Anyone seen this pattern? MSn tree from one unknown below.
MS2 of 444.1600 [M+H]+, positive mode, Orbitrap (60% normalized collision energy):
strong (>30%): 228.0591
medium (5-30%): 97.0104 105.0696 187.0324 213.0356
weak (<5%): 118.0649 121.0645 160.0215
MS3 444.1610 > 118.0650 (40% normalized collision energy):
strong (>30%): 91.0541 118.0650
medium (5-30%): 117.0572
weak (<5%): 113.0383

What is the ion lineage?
C23H22N7OS+ -(C15H14N6OS)-> C8H8N+
- Give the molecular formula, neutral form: C23H21N7OS
- Structure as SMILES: Cc1nn(C)c2nc(-c3cccs3)cc(C(=O)NCc3ccccc3Cn3cncn3)c12
